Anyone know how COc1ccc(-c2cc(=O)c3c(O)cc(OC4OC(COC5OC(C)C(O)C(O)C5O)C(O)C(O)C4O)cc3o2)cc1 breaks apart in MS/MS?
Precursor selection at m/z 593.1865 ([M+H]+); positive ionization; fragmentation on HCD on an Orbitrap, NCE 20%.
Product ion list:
**high** 285.076 [C16H13O5+], 447.128 [C22H23O10+]
**low** 85.028 [C4H5O2+], 129.054 [C6H9O3+], 593.187 [C28H33O14+]
